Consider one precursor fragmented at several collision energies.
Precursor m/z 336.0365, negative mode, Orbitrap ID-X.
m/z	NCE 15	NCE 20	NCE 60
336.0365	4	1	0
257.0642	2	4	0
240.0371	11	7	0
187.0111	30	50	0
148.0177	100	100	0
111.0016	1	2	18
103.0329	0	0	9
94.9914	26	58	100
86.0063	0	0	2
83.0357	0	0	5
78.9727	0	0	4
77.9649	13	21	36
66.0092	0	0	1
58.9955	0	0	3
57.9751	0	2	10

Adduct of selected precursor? [M-H]-
Which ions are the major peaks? 240.0371 C8H10N5S2-, 187.0111 C5H7N4S2-, 148.0177 C3H6N3O2S-, 111.0016 C4H3N2S-, 77.9649 NO2S-
Formula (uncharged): C8H15N7O2S3
Predicted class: Azoles / Thiazoles
What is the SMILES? NC(N)=Nc1nc(CSCCC(N)=NS(N)(=O)=O)cs1
Which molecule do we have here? famotidine
